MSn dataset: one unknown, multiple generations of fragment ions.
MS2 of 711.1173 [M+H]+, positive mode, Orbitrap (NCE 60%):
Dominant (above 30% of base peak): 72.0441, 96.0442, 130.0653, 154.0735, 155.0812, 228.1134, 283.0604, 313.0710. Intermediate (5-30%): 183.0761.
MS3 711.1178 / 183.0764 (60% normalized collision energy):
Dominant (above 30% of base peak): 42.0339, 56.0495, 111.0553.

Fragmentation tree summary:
C31H31N6O6S4+, minus C23H20N4O3S4 gives C8H11N2O3+
Question: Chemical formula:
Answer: C31H30N6O6S4
Question: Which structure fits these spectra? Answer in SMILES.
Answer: CN1C(=O)C2(Cc3cn(C45CC67SSC(CO)(C(=O)N6C4Nc4ccccc45)N(C)C7=O)c4ccccc34)SSC1(CO)C(=O)N2C
Question: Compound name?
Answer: Chetomin
Question: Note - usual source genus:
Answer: Chaetomium
